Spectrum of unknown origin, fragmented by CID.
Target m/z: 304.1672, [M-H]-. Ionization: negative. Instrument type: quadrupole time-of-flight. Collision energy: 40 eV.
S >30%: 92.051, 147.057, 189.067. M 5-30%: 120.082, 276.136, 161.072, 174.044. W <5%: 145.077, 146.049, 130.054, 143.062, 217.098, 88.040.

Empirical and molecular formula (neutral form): C16H23N3O3
SMILES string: CC(NC(=O)c1cc[nH]c1C1CCC1)C(=O)N1CCOCC1
